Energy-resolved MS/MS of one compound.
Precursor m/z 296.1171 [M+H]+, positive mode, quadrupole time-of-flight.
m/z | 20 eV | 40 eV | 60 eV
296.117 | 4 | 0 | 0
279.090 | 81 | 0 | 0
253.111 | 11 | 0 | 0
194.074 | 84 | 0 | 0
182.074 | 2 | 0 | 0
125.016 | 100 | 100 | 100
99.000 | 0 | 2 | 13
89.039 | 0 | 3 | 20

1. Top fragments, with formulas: 279.090 C14H16ClN2O2+, 253.111 C13H18ClN2O+, 194.074 C11H13ClN+, 125.016 C7H6Cl+, 89.039 C7H5+
2. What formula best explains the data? C14H18ClN3O2
3. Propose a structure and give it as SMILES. NC(=O)NC(=O)CCN(Cc1ccc(Cl)cc1)C1CC1
4. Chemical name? (3-{[(4-chlorophenyl)methyl](cyclopropyl)amino}propanoyl)urea
